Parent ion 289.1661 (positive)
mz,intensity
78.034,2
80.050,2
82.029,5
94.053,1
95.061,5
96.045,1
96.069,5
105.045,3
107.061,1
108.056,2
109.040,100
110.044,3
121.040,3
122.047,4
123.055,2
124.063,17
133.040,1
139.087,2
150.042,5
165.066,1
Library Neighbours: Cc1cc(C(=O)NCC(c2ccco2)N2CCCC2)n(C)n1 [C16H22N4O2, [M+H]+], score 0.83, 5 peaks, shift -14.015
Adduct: [M+H]+
Formula: C15H20N4O2
Precursor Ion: C15H21N4O2+
Rdbe: 8
Smiles: COc1ccc(NC(=O)c2cnn(C(C)C)c2C)c(C)n1
Instrument: Bruker timsTOF Pro 2
Collision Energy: 60 eV
Ccs: 174.8
